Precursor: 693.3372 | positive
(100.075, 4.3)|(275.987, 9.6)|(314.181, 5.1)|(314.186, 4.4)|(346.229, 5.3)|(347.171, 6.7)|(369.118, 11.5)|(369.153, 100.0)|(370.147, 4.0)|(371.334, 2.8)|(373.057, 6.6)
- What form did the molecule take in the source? [2M+H]+
- Deduce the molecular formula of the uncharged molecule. C17H22N4O4
- Proposed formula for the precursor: C34H45N8O8+
- Resolved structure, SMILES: COc1cccc(CN(C)C(=O)c2coc(CN3CCC(O)C3)n2)n1
- Instrument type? Bruker timsTOF Pro 2
- Energy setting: 60 eV
- Collision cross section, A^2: 244.9
